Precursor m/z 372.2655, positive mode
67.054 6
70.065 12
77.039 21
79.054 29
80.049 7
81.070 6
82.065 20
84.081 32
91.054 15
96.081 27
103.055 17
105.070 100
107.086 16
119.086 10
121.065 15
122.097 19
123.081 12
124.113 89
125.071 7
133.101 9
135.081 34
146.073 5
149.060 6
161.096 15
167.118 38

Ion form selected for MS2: [M+H]+
Possible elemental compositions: C22H33N3O2 (+2.5 ppm), C17H33F4N3O (+6.1 ppm), C18H29N9 (+9.8 ppm); 22 CHNOPSFCl formulas within 10 ppm
Which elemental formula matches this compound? C22H33N3O2
Deduce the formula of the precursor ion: C22H34N3O2+
Fingerprint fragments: 84.081 = tetrahydropyridinium (piperidine type); 77.039 = phenyl
Output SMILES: Cc1ccc(C)c(OC2CCN(C(=O)NC3CCN(C4CC4)CC3)CC2)c1
Instrument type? Bruker timsTOF Pro 2
CE: 60 eV
Collision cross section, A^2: 202.2
